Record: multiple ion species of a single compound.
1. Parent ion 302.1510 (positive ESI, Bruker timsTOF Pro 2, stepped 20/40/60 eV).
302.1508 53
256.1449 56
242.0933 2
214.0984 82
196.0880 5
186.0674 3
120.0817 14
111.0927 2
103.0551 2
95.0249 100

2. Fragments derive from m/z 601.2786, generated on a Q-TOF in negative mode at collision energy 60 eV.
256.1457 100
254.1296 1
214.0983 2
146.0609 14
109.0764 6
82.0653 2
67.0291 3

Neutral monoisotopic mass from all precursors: 301.1437 from 302.1510 as [M+H]+, 301.1429 from 601.2786 as [2M-H]-.
1. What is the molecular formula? C16H19N3O3
2. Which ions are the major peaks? from the [M+H]+ precursor, 256.1449 C15H18N3O+, 214.0984 C12H12N3O+, 196.0880 C12H10N3+, 120.0817 C8H10N+, 95.0249 C4H3N2O+
3. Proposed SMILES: CCCn1nccc1C(=O)Nc1cccc(C(C)C(=O)O)c1
4. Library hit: 2-[3-(1-propyl-1H-pyrazole-5-amido)phenyl]propanoic acid
